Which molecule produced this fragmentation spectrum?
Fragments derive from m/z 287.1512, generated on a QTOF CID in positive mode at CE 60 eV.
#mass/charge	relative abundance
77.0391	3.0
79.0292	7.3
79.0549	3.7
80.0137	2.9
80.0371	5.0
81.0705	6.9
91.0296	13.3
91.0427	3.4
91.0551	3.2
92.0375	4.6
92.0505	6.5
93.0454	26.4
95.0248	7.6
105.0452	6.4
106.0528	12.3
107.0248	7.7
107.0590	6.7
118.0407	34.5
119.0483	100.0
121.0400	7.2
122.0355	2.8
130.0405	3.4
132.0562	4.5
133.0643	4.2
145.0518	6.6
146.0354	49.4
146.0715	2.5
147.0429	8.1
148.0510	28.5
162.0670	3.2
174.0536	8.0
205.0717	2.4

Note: [M+H]+ assumed; M = 287.1512 - 1.0073 = 286.1439 Da.
22 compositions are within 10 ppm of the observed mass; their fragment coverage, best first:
C15H18N4O2 +3.3 ppm, 96%
C8H15FN10O +8.7 ppm, 83%
C10H19ClN8 +6.3 ppm, 81%
Since C15H18N4O2 explains more fragment intensity than any rival, it was chosen (+3.3 ppm, RDBE 9).
My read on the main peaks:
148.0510 C7H6N3O+, loss of C8H13NO
146.0354 C7H4N3O+, loss of C8H15NO
145.0518 C7H5N4+, loss of C8H14O2
133.0643 C9H9O+, loss of C6H10N4O
119.0483 C8H7O+, loss of C7H12N4O
118.0407 C6H4N3+, loss of C9H15NO2
92.0505 C6H6N+, loss of C9H13N3O2
81.0705 C6H9+, loss of C9H10N4O2
79.0549 C6H7+, loss of C9H12N4O2
Substructure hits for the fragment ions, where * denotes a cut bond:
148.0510 *C(=O)c1cnn2ccncc12
146.0354 *C(=O)c1cnn2ccncc12
118.0407 *c1cnn2ccncc12
81.0705 *CC1(*)CCCC1
Our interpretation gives 6-{pyrazolo[1,5-a]pyrazine-3-carbonyl}-9-oxa-6-azaspiro[4.5]decane (C15H18N4O2): O=C(c1cnn2ccncc12)N1CCOCC12CCCC2
